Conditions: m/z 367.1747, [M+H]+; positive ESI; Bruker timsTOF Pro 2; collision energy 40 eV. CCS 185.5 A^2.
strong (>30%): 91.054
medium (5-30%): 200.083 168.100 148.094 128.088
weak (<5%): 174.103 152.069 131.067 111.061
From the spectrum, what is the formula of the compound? C18H21F3N4O
Compound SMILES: CC1(C)C(C(F)(F)F)CCN1C(=O)Nc1ccn(Cc2ccccc2)n1
